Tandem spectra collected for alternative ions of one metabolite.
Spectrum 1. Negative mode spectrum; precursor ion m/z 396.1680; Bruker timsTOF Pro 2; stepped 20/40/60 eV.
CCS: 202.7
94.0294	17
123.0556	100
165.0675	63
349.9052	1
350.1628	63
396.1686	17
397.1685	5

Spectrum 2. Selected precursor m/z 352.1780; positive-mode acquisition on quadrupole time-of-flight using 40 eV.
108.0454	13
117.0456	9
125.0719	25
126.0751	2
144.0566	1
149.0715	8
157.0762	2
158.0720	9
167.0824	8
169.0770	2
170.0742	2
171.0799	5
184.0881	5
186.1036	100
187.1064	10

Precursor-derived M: 351.1698 from 396.1680 as [M+HCOO]-; 351.1707 from 352.1780 as [M+H]+.
formula: C19H21N5O2
fragments: from the [M+H]+ precursor, 186.1036 C11H12N3+, 158.0720 C9H8N3+, 125.0719 C6H9N2O+, 117.0456 C7H5N2+, 108.0454 C6H6NO+
name: N-[(4-{[1-(5-cyano-6-methylpyridin-2-yl)pyrrolidin-3-yl]oxy}pyridin-2-yl)methyl]acetamide
smiles: CC(=O)NCc1cc(OC2CCN(c3ccc(C#N)c(C)n3)C2)ccn1
